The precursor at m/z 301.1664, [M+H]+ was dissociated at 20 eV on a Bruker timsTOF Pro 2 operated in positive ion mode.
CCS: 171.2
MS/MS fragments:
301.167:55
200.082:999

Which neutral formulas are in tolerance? C16H20N4O2 (+1.7 ppm), C13H21FN4O3 (-2.1 ppm), C16H28OS2 (+3.2 ppm), C13H24ClF3N2 (+3.7 ppm), C10H22F2N4O4 (-6.0 ppm); 26 CHNOPSFCl formulas within 10 ppm
So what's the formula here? C16H20N4O2
Which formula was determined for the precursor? C16H21N4O2+
Assign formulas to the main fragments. 200.082 C11H10N3O+
Functional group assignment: amide, pyridine, pyrazole
SMILES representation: CCc1c(C(=O)NCC2CCCO2)cnn1-c1ccccn1
